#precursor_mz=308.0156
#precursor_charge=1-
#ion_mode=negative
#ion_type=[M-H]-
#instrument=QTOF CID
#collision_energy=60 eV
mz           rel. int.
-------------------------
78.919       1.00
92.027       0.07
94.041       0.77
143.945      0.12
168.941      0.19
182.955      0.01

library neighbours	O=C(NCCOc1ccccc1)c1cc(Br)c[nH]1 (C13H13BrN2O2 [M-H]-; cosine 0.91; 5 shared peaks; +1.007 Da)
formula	C11H12BrN5O
rdbe	8
groups	amide, pyrimidine, aryl bromide
smiles	c1(C(=O)NCCNc2ncccn2)cc(Br)c[nH]1
name	4-bromo-N-{2-[(pyrimidin-2-yl)amino]ethyl}-1H-pyrrole-2-carboxamide
